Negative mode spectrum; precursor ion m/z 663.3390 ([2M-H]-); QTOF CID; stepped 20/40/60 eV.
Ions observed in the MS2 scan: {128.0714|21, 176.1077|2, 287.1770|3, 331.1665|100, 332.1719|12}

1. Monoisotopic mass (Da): 332.1736
2. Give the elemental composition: C18H24N2O4
3. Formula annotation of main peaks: 331.1665 C18H23N2O4-; 128.0714 C6H10NO2-
4. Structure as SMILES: Cc1ccc(C)c(C(=O)N(C)CC(=O)N2CCC(C(=O)O)CC2)c1
